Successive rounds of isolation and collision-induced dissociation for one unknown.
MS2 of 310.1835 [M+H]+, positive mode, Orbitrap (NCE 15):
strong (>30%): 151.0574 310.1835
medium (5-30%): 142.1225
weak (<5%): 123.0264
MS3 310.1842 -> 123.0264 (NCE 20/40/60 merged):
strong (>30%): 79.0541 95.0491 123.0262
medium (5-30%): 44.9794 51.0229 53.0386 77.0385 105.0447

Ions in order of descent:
C17H28NO2S+ -(C10H21NO2)-> C7H7S+
Q: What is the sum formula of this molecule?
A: C17H27NO2S
Q: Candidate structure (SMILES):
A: Cc1ccc(SCCOCCN2CC(C)OC(C)C2)cc1
